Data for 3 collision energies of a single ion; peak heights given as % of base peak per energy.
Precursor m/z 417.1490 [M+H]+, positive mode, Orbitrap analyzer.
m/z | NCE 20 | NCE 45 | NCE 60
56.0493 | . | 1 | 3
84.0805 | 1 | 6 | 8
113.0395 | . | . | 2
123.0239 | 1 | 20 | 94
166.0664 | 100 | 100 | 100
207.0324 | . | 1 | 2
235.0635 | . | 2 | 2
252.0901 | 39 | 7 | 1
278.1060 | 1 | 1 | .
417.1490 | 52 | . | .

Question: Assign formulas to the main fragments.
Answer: 252.0901 C12H15ClN3O+, 166.0664 C9H9FNO+, 123.0239 C7H4FO+
Question: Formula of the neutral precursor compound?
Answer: C21H22ClFN4O2
Question: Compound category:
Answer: Benzoic acids and derivatives
Question: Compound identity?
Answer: Halopemide
Question: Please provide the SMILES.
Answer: O=C(NCCN1CCC(n2c(=O)[nH]c3cc(Cl)ccc32)CC1)c1ccc(F)cc1
